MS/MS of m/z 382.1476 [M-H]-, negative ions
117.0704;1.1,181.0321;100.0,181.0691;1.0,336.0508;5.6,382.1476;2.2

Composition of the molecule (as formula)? C22H25NO3S. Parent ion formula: C22H24NO3S-. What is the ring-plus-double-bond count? 11. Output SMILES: Cc1cccc(C2(NC(=O)C3CCS(=O)(=O)c4ccccc43)CCCC2)c1. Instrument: Orbitrap ID-X. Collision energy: NCE 20%.
